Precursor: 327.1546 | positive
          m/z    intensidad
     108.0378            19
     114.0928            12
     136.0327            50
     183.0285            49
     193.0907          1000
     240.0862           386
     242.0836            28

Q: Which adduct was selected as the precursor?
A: [M+H]+
Q: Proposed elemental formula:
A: C16H23FN2O2S
Q: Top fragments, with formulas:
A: 240.0862 C12H15FNOS+, 193.0907 C11H12FNO+, 183.0285 C9H8FOS+, 136.0327 C8H5FO+
Q: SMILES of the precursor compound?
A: CSCc1cc(C(=O)N(C)CCN2CCOCC2)ccc1F
Q: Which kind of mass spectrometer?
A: Bruker timsTOF Pro 2
Q: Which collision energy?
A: 40 eV
Q: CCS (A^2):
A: 179.3
